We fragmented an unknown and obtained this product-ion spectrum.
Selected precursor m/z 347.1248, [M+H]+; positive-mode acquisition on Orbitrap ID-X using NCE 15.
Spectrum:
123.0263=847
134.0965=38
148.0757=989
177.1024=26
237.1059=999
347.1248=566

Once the [M+H]+ adduct is accounted for, M = 347.1248 - 1.0073 = 346.1175 Da.
Mass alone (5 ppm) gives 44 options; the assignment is C18H22N2OS2, error +0.5 ppm, RDBE 9.
Explaining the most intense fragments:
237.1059 C12H17N2OS+, loss of C6H6S
148.0757 C9H10NO+, loss of C9H13NS2
134.0965 C9H12N+, loss of C9H11NOS2
123.0263 C7H7S+, loss of C11H16N2OS
Putative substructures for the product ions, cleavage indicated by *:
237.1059 *CN(CCS*)C(=O)c1cccc(N(C)C)c1
148.0757 *C(=O)c1cccc(N(C)C)c1
123.0263 *CCC(*)c1cccs1
We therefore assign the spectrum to CN(C)c1cccc(C(=O)N2CCSC(c3cccs3)CC2)c1, a compound of formula C18H22N2OS2.
